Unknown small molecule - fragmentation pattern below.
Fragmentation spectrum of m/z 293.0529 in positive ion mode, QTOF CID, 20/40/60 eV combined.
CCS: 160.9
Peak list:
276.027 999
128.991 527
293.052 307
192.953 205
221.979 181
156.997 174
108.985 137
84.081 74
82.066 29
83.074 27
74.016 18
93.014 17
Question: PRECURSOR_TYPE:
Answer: [M+H]+
Question: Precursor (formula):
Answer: C11H15ClFN2O2S+
Question: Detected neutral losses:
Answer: H3N (ammonia) to 276.027
Question: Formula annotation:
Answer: C11H14ClFN2O2S
Question: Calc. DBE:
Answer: 5
Question: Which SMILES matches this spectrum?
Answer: NCC1CCCN1S(=O)(=O)c1cc(F)ccc1Cl
